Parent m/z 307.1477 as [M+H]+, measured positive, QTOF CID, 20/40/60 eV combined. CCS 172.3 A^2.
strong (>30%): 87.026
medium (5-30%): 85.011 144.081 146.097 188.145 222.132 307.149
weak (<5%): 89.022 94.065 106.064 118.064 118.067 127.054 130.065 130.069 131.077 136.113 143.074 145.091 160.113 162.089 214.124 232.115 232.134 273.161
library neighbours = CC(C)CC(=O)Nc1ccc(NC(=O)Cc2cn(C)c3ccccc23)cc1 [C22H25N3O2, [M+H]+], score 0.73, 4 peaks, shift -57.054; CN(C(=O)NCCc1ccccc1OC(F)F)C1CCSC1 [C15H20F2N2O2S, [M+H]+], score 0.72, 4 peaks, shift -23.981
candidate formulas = C16H22N2O2S (+0.7 ppm), C9H22N8S2 (-1.5 ppm), C11H23ClN6S (+3.5 ppm), C7H21F2N6O3P (+7.6 ppm), C8H19ClN10O (-9.0 ppm); 33 CHNOPSFCl formulas within 10 ppm
formula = C16H22N2O2S
groups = amide; thioether; benzene ring
name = N-methyl-N'-(2-propylphenyl)-N-(thiolan-3-yl)ethanediamide
smiles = CCCc1ccccc1NC(=O)C(=O)N(C)C1CCSC1
